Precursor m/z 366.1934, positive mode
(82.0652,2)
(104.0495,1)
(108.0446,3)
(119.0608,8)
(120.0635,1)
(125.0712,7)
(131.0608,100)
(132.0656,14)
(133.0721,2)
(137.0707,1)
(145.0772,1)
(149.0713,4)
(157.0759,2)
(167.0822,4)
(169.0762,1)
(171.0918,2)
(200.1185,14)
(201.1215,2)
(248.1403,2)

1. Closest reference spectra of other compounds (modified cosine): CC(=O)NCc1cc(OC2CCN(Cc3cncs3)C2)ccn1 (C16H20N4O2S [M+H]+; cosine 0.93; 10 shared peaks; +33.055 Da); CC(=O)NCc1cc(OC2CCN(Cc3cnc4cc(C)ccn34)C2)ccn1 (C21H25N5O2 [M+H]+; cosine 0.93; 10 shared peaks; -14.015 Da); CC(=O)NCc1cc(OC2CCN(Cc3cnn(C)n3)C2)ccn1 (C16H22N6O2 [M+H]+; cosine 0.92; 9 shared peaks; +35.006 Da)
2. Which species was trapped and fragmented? [M+H]+
3. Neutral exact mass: 365.1852
4. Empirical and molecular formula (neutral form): C20H23N5O2
5. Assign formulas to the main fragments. 200.1185 C12H14N3+; 167.0822 C8H11N2O2+; 131.0608 C8H7N2+; 125.0712 C6H9N2O+; 119.0608 C7H7N2+
6. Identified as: N-[(4-{[1-({imidazo[1,2-a]pyridin-5-yl}methyl)pyrrolidin-3-yl]oxy}pyridin-2-yl)methyl]acetamide
7. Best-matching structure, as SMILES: C1C(Oc2ccnc(CNC(C)=O)c2)CCN1Cc1cccc2nccn12
8. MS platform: Bruker timsTOF Pro 2
9. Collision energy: 40 eV
10. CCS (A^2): 175.1
